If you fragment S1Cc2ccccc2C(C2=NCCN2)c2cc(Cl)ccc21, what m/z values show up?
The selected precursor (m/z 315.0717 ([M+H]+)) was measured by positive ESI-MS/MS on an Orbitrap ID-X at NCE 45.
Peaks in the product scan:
strong (>30%): 212.0388 [C14H9Cl+] 245.0187 [C14H10ClS+]
medium (5-30%): 44.0495 [C2H6N+] 210.0498 [C14H10S+] 213.0467 [C14H10Cl+] 315.0718 [C17H16ClN2S+]
weak (<5%): 71.0602 [C3H7N2+] 222.0498 [C15H10S+] 255.0031 [C15H8ClS+] 270.0140 [C15H9ClNS+]
